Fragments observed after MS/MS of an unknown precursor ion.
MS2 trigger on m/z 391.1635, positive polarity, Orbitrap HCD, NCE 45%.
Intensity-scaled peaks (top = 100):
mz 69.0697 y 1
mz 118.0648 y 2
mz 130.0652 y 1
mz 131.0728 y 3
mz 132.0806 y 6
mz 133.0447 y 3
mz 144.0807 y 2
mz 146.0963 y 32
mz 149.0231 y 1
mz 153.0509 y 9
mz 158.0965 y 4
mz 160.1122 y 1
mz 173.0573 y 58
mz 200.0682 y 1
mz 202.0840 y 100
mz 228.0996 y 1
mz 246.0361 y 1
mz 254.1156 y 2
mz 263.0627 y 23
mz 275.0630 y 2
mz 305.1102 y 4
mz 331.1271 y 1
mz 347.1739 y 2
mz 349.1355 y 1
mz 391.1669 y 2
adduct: [M+H]+
neutral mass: 390.1555
precursor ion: C21H22F3N2O2+
fragments: 263.0627 C13H9F2N2O2+; 202.0840 C10H11F3N+; 173.0573 C9H8F3+; 153.0509 C9H7F2+; 146.0963 C10H12N+
formula: C21H21F3N2O2
rdbe: 11
class: Organoheterocyclic compounds / Benzoxazines
groups: tertiary amine; carbamate; benzene ring; piperidine; trifluoromethyl
smiles: O=C1Nc2ccccc2C2(CCN(CCc3ccc(C(F)(F)F)cc3)CC2)O1
